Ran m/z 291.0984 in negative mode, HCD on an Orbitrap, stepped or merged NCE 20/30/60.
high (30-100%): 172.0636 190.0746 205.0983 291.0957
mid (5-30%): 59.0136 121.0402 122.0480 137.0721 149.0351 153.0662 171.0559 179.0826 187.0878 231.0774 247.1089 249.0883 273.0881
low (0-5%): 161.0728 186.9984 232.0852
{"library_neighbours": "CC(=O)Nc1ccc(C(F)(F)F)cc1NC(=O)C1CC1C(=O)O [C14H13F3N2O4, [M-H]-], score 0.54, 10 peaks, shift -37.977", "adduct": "[M-H]-", "candidate_formulas": "C14H16N2O5 (-0.8 ppm), C10H12F4N6 (-1.0 ppm), C11H20ClF3O3 (+1.3 ppm), C10H20F3O4P (+1.9 ppm), C11H17FN2O6 (-4.8 ppm); 18 CHNOPSFCl formulas within 5 ppm", "formula": "C14H16N2O5", "fragments": "273.0881 C14H13N2O4-; 249.0883 C12H13N2O4-; 247.1089 C13H15N2O3-; 231.0774 C12H11N2O3-; 205.0983 C11H13N2O2-; 190.0746 C10H10N2O2-; 179.0826 C9H11N2O2-; 172.0636 C10H8N2O-", "smiles": "COc1ccc(NC(C)=O)c(NC(=O)C2CC2C(=O)O)c1"}
